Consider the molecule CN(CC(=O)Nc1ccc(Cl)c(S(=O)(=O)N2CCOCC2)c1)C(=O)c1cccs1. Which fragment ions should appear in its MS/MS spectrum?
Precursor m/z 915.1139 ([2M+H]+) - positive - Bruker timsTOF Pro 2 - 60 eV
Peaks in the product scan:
182.027,"999" C8H8NO2S+; 154.032,"531" C7H8NOS+; 110.990,"440" C5H3OS+
